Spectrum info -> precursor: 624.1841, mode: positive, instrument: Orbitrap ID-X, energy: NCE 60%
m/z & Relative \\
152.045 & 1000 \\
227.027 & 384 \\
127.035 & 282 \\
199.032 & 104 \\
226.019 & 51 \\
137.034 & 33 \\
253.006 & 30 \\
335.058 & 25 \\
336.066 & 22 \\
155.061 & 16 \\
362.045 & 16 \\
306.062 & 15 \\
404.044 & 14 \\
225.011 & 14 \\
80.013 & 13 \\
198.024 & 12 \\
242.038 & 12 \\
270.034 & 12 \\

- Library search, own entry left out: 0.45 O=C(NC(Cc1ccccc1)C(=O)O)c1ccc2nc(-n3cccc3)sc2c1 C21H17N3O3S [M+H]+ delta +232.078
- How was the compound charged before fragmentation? [M+H]+
- Formulas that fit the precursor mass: C29H27F2N7O5S (+0.9 ppm), C36H30FNO6S (-1.5 ppm), C24H34Cl2F2N7O4P (+2.1 ppm), C19H34F5N3O12S (-2.4 ppm); 422 CHNOPSFCl formulas within 5 ppm
- Which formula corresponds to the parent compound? C29H27F2N7O5S
- Annotate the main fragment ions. 127.035 C7H5F2+
- Structural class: Benzene and substituted derivatives / N-phenylureas
- Structural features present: methoxy, tertiary amine, urea, benzene ring, thiophene, pyrimidine, aryl fluoride
- Any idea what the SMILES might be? CONC(=O)Nc1ccc(-c2sc3c(c2CN(C)C)c(=O)n(-c2ccc(OC)nn2)c(=O)n3Cc2c(F)cccc2F)cc1
- Annotated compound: Relugolix
